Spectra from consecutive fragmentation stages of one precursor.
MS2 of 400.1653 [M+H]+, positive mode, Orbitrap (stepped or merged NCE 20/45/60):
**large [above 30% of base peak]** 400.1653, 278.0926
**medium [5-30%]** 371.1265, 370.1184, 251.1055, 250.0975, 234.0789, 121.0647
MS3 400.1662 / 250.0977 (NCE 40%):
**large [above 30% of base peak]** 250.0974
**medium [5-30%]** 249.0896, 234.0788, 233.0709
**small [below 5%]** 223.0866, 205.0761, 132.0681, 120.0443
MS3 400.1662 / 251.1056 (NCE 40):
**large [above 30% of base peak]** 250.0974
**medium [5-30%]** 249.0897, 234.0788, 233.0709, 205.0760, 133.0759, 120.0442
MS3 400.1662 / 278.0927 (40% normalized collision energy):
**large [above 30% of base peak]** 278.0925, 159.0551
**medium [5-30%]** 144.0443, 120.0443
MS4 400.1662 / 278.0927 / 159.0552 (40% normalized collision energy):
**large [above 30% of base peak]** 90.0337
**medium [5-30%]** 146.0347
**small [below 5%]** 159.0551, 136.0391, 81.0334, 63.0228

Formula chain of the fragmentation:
C24H22N3O3+, minus C9H10O2 gives C15H12N3O+
C24H22N3O3+, minus C8H10O gives C16H12N3O2+, minus C7H5NO gives C9H7N2O+
1. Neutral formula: C24H21N3O3
2. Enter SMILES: CCOc1ccccc1C(=O)Nc1cccc(-n2c(C)nc3ccccc3c2=O)c1
